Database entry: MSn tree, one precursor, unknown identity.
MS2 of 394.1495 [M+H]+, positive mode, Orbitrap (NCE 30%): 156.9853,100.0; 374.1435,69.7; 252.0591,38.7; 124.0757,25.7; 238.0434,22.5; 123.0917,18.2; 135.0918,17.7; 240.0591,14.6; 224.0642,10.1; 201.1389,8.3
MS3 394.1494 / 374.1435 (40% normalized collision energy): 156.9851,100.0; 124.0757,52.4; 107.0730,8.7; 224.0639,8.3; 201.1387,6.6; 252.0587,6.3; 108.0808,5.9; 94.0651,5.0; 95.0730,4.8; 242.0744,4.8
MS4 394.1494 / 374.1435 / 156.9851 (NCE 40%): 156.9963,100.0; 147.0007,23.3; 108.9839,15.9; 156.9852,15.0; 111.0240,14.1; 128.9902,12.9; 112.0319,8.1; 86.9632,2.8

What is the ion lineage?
C20H23ClF2N3O+, minus FH gives C20H22ClFN3O+, minus C13H19N3 gives C7H3ClFO+
FORMULA: C20H22ClF2N3O
SMILES: Cc1ccc(CNCC2(F)CCN(C(=O)c3ccc(F)c(Cl)c3)CC2)nc1
NAME: Befiradol
